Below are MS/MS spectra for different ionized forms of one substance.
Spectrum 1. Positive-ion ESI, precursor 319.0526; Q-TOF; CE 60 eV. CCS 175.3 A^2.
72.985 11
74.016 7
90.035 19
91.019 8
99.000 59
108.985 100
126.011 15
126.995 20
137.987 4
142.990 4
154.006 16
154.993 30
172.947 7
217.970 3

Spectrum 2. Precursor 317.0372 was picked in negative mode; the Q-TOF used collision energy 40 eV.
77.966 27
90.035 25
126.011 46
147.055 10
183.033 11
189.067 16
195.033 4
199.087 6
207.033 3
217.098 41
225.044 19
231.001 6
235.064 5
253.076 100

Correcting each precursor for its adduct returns 318.0453 from 319.0526 as [M+H]+; 318.0445 from 317.0372 as [M-H]-.
Formula: C12H15ClN2O4S
Fragments: from the [M-H]- precursor, 231.001 C8H8ClN2O2S-; 126.011 C6H5ClN-; 90.035 C6H4N-; 77.966 NO2S-
Smiles: CC1(O)CCN(C(=O)c2ccc(S(N)(=O)=O)c(Cl)c2)C1
Name: 2-chloro-4-(3-hydroxy-3-methylpyrrolidine-1-carbonyl)benzene-1-sulfonamide
